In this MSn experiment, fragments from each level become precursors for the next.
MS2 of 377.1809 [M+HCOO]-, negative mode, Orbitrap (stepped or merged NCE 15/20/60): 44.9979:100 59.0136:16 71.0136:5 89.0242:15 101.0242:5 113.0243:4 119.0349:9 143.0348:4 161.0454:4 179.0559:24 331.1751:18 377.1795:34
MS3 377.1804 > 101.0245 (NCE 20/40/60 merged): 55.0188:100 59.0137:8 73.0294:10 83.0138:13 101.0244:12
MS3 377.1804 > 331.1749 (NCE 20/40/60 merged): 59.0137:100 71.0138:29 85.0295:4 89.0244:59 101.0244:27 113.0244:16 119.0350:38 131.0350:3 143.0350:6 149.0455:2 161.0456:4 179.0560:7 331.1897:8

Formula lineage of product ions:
C17H29O9- -(C13H24O6)-> C4H5O3-
C17H29O9- -(CH2O2)-> C16H27O7-
What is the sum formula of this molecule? C16H28O7. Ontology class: Lipids and lipid-like molecules > Prenol lipids > Terpene glycosides. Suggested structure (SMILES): CC(C)C1=CCC(C)(O)C(OC2OC(CO)C(O)C(O)C2O)C1.
